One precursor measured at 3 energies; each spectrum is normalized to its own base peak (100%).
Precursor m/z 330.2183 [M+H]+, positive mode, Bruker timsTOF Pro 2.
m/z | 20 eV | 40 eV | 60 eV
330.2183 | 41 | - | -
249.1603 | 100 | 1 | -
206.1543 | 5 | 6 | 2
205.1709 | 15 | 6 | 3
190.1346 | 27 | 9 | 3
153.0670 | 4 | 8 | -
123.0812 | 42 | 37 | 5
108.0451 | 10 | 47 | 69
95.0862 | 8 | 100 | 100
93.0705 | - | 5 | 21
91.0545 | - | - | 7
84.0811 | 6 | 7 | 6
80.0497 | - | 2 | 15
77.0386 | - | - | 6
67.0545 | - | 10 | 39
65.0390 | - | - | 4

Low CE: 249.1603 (C14H21N2O2+) most intense. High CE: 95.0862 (C7H11+) most intense.
FRAGMENTS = 249.1603 C14H21N2O2+; 205.1709 C13H21N2+; 190.1346 C11H16N3+; 123.0812 C8H11O+; 108.0451 C6H6NO+; 95.0862 C7H11+; 93.0705 C7H9+; 80.0497 C5H6N+
FORMULA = C19H27N3O2
SMILES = Cn1cccc1C(=O)NCC1CCCN1C(=O)C12CCCCC1C2
